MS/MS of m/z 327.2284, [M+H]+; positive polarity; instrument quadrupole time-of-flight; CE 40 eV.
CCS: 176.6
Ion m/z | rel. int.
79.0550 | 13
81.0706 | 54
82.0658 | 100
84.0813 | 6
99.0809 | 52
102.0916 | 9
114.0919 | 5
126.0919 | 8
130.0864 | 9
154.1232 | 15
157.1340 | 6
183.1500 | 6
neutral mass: 326.2206
candidate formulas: C17H30N2O4 (+1.7 ppm), C14H31FN2O5 (-1.8 ppm), C18H31FN2S (+5.9 ppm), C10H27FN8O3 (+6.5 ppm), C16H33F2O2P (+7.7 ppm); 18 CHNOPSFCl formulas within 10 ppm
formula: C17H30N2O4
fragments: 154.1232 C9H16NO+; 99.0809 C6H11O+; 82.0658 C5H8N+; 81.0706 C6H9+; 79.0550 C6H7+
groups: amide, secondary amine, morpholine, pyrrolidine
smiles: CC1CN(C(=O)C(C)OCC2CCCCO2)CC2(CCNC2)O1
